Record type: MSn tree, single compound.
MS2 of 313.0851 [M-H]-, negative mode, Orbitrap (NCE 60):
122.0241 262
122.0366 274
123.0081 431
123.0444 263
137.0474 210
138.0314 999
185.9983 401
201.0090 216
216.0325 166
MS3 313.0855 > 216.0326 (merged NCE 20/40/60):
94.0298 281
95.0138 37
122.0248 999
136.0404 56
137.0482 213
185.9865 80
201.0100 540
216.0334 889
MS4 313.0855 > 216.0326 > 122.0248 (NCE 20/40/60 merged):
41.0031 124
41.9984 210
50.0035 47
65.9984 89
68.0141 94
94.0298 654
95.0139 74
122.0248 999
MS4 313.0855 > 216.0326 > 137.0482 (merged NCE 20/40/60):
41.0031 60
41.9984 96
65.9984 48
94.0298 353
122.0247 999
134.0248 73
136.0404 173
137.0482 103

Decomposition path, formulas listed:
C13H17N2O5S- -(C5H7NO)-> C8H10NO4S-
{"formula": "C13H18N2O5S", "smiles": "O(C)c1ccc(S(=O)(=O)NCC(=O)NC2CC2)cc1OC"}
